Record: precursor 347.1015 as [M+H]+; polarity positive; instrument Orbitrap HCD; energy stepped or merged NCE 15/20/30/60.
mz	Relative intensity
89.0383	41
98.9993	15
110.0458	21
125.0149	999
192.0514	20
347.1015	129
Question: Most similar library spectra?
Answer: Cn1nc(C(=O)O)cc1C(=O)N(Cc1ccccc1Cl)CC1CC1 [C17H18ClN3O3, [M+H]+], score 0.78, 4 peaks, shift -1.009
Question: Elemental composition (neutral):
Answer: C15H15ClN6O2
Question: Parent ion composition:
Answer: C15H16ClN6O2+
Question: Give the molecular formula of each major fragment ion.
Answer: 125.0149 C7H6Cl+, 89.0383 C7H5+
Question: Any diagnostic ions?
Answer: 125.0149 = chlorobenzyl
Question: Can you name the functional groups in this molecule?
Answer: amide, benzene ring, aryl chloride
Question: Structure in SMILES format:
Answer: n1cnc(-c2noc(CCC(=O)N(C)Cc3ccc(Cl)cc3)n2)[nH]1
